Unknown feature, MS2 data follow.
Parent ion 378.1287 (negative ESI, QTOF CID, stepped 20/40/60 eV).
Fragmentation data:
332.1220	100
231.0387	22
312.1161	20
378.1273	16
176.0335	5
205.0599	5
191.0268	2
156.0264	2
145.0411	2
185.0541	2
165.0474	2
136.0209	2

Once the [M+HCOO]- adduct is accounted for, M = 378.1287 - 44.9982 = 333.1305 Da.
53 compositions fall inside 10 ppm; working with C14H18F3N3O3 (+1.4 ppm; RDBE 6).
Annotated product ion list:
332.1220 C14H17F3N3O3-, loss of formic acid from the adduct (CH2O2)
312.1161 C14H16F2N3O3-, loss of CH3FO2
231.0387 C9H6F3N2O2-, loss of C6H13NO3
205.0599 C8H8F3N2O-, loss of C7H11NO4
176.0335 C7H5F3NO-, loss of C8H14N2O4
Correct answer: O=C(NCc1ccnc(OCC(F)(F)F)c1)NC1CC(CO)C1 with formula C14H18F3N3O3
